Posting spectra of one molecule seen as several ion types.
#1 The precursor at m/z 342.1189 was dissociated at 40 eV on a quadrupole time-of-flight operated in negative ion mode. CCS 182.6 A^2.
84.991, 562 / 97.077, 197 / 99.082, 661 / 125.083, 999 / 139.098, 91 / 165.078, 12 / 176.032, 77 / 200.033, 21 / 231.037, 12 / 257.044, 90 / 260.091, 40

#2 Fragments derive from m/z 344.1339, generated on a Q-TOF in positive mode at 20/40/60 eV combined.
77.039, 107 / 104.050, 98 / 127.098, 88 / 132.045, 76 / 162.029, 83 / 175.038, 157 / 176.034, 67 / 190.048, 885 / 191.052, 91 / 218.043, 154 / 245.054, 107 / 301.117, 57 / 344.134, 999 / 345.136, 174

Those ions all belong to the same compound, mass 343.1262 from 342.1189 as [M-H]-; 343.1266 from 344.1339 as [M+H]+.
- What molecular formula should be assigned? C14H16F3N5O2
- Annotated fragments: from the [M-H]- precursor, 176.032 C7H5F3NO-; 139.098 C6H11N4-; 125.083 C5H9N4-; 84.991 CF3O-
- Any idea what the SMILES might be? CC(C)(C)c1nnnn1CC(=O)Nc1ccc(OC(F)(F)F)cc1
